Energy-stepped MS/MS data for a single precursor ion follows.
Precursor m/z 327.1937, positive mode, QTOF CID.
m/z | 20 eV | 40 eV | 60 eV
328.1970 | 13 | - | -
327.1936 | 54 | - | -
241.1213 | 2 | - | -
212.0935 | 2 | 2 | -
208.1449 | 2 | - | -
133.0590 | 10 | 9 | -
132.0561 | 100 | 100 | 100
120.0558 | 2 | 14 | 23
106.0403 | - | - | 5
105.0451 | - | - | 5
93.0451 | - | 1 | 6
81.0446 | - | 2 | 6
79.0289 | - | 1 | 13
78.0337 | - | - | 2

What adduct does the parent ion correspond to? [M+H]+. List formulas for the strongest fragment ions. 132.0561 C7H6N3+; 120.0558 C6H6N3+; 79.0289 C4H3N2+. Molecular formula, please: C17H22N6O. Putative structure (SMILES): n1ccc(C2OCCC2NCc2cnc3cnccn23)n1C(C)C.
